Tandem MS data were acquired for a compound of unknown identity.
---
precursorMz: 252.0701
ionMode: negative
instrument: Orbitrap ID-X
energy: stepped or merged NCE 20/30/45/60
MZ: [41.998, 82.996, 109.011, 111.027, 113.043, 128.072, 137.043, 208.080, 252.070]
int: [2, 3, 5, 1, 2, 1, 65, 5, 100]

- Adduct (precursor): [M-H]-
- What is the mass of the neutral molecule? 253.0773
- Which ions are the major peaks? 208.080 C11H14NOS-; 137.043 C8H9S-; 109.011 C6H5S-
- Elemental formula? C12H15NO3S
- Determine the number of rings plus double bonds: 6
- Report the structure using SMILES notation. CC(NC(=O)c1csc2c1CCCC2)C(=O)O
